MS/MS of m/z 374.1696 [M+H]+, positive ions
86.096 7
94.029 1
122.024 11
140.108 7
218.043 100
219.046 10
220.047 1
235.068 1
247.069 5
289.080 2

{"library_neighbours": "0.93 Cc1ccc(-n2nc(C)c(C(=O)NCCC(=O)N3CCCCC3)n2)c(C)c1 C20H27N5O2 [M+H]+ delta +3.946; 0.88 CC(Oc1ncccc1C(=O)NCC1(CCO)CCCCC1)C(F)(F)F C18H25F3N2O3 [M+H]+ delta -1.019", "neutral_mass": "373.1613", "formula": "C17H22F3N3O3", "fragments": "247.069 C10H10F3N2O2+; 218.043 C9H7F3NO2+; 140.108 C8H14NO+; 122.024 C6H4NO2+; 86.096 C5H12N+", "rdbe": "7", "smiles": "CC(Oc1ncccc1C(=O)NCCC(=O)N1CCCCC1)C(F)(F)F", "name": "N-[3-oxo-3-(piperidin-1-yl)propyl]-2-[(1,1,1-trifluoropropan-2-yl)oxy]pyridine-3-carboxamide", "instrument": "Bruker timsTOF Pro 2", "collision_energy": "40 eV", "ccs": "185.1"}
